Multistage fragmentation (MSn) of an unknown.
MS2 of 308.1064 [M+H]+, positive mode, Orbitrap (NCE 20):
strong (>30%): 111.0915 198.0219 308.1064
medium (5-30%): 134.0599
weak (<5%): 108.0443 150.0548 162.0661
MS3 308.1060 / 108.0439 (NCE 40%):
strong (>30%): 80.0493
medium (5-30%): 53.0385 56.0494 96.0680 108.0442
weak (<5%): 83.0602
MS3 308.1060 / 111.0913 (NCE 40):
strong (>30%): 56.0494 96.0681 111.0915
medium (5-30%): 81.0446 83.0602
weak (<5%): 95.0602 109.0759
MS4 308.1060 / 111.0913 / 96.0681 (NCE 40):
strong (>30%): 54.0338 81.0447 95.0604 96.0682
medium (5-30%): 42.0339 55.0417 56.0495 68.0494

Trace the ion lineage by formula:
C14H18N3O3S+, minus C8H7NO3S gives C6H11N2+, minus CH3 gives C5H8N2+
Provide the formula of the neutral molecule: C14H17N3O3S
Structure, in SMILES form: CCc1nc(C)cn1S(=O)(=O)c1ccc(NC(C)=O)cc1
